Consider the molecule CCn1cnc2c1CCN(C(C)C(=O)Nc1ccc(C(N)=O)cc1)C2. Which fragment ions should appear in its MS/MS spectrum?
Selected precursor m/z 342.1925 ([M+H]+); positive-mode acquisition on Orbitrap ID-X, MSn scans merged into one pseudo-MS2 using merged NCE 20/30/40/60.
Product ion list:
42.0338  5; 44.0494  8; 54.0338  2; 56.0493  7; 67.0415  3; 68.0493  15; 94.0524  10; 95.0602  53; 123.0915  100; 135.0915  2; 149.0707  12; 178.1339  12; 197.0919  2; 220.1082  3; 342.1924  17
